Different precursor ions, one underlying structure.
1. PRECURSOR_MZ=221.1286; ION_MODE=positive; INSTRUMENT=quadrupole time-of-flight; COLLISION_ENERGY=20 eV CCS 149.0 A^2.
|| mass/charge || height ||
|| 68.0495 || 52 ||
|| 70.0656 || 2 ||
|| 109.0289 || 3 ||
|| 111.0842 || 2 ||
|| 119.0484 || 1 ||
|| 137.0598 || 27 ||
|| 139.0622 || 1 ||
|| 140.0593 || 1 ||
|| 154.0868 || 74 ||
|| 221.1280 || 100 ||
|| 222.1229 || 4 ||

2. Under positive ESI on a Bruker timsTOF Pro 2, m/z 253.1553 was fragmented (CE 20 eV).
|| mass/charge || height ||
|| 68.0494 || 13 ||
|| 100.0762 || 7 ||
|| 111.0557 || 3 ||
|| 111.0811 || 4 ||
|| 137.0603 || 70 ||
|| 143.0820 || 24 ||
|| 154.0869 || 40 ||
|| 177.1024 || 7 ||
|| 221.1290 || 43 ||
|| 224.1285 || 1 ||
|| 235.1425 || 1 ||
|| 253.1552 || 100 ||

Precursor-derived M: 252.1475 from 221.1286 as [M+H-CH3OH]+; 252.1480 from 253.1553 as [M+H]+.
FORMULA: C13H20N2O3
FRAGMENTS: from the [M+H]+ precursor, 221.1290 C12H17N2O2+; 154.0869 C8H12NO2+; 143.0820 C6H11N2O2+; 137.0603 C8H9O2+; 68.0494 C4H6N+
SMILES: CCc1cc(C)c(C(=O)NC2CNCC2OC)o1
